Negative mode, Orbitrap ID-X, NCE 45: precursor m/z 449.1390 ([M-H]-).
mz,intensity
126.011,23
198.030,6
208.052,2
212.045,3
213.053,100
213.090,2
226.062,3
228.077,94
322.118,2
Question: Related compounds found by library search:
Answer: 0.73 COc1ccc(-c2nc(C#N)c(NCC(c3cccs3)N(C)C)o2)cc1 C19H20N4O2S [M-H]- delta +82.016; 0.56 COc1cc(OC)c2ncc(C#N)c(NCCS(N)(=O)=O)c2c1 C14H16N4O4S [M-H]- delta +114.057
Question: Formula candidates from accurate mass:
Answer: C16H25Cl2FN8O2 (+0.3 ppm), C24H23ClN4O3 (+0.9 ppm), C17H30F3O6PS (+2.2 ppm); 134 CHNOPSFCl formulas within 5 ppm
Question: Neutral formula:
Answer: C24H23ClN4O3
Question: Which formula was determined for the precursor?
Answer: C24H22ClN4O3-
Question: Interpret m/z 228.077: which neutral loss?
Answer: C12H12ClNO
Question: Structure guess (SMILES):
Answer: COc1cc2ncc(C#N)c(N3CCC(C(=O)Nc4cccc(Cl)c4)CC3)c2cc1OC
Question: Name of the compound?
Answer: N-(3-CHLOROPHENYL)-1-(3-CYANO-6,7-DIMETHOXYQUINOLIN-4-YL)PIPERIDINE-4-CARBOXAMIDE
